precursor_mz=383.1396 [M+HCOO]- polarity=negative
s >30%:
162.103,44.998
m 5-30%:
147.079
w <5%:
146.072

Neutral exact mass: 338.1413. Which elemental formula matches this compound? C15H22N4O3S. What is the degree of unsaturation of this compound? 7. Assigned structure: Cc1cc2c(cc1NC(=O)NC1CCCC1)N(C)S(=O)(=O)N2C. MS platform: Orbitrap ID-X. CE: NCE 60.
